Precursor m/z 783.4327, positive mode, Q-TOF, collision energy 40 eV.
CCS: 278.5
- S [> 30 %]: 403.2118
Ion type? [2M+Na]+
Neutral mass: 380.2212
Give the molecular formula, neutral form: C22H28N4O2
